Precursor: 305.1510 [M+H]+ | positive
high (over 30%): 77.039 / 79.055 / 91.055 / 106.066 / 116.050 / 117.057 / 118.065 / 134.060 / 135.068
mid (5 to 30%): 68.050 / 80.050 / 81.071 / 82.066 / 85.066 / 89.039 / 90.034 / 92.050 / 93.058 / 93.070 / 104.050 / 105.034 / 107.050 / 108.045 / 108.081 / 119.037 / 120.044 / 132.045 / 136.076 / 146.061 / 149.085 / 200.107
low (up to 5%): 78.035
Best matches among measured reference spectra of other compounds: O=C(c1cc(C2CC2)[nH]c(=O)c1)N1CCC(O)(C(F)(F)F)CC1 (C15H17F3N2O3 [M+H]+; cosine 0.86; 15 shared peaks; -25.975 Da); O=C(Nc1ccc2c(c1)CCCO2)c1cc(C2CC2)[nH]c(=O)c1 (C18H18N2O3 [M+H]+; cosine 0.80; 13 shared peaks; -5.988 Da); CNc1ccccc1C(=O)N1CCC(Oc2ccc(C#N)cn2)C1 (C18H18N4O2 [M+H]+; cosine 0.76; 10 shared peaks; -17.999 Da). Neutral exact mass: 304.1423. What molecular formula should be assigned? C16H20N2O4. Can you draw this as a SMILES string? O=C(O)CC1CCN(C(=O)c2cc(C3CC3)[nH]c(=O)c2)CC1. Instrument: Bruker timsTOF Pro 2. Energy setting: 60 eV.
